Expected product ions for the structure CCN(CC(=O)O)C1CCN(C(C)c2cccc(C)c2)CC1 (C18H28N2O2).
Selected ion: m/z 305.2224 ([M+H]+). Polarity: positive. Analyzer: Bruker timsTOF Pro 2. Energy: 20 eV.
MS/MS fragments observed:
202.1603 : 100 <C14H20N+>, 305.2228 : 65 <C18H29N2O2+>, 119.0863 : 60 <C9H11+>, 84.0813 : 44 <C5H10N+>, 187.1436 : 9 <C9H19N2O2+>, 104.0730 : 8 <C4H10NO2+>, 203.1552 : 3 <C13H19N2+>, 203.1810 : 3
CCS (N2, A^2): 169.7
